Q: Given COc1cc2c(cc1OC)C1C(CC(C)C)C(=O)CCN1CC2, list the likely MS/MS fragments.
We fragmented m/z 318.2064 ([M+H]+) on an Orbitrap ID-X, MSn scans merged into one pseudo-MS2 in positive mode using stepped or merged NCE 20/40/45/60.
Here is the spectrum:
mz 91.0541 abund 15 C7H7+ / mz 103.0541 abund 21 C8H7+ / mz 115.0541 abund 14 C9H7+ / mz 131.0490 abund 18 C9H7O+ / mz 146.0724 abund 27 C10H10O+ / mz 160.0881 abund 24 C11H12O+ /
mz 165.0909 abund 29 C10H13O2+ / mz 176.0705 abund 22 C10H10NO2+ / mz 177.0909 abund 60 C11H13O2+ / mz 188.0704 abund 22 C11H10NO2+ / mz 190.0861 abund 97 C11H12NO2+ / mz 191.0939 abund 21 C11H13NO2+ /
mz 191.1065 abund 57 C12H15O2+ / mz 192.1017 abund 40 C11H14NO2+ / mz 206.1174 abund 100 C12H16NO2+ / mz 318.2062 abund 40 C19H28NO3+
